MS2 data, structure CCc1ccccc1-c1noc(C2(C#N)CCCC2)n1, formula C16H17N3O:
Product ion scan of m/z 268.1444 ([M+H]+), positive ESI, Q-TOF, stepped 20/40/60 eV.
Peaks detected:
Abundant: 268.145, 130.066 | Less abundant: 240.114, 173.072, 148.077, 103.055 | Low abundance: 198.067, 172.088, 94.066, 77.040
Ion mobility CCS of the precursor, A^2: 162.9
